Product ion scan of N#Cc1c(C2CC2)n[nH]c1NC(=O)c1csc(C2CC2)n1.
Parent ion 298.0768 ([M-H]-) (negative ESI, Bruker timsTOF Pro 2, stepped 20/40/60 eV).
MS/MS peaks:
298.078  999 C14H12N5OS- | 173.047  787 C8H5N4O- | 264.090  189 | 224.058  51 | 147.068  32 C7H7N4- | 172.039  31
